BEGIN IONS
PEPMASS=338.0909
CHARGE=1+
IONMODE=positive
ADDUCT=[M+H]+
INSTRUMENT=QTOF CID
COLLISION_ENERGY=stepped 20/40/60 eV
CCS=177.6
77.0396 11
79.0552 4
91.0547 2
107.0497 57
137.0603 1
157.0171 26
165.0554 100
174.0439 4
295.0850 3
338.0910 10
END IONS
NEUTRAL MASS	337.0829
FORMULA	C15H16ClN3O4
RDBE	9
SMILES	Cc1c(Cl)c(C(=O)NCc2cccc(OCC(=O)O)c2)nn1C
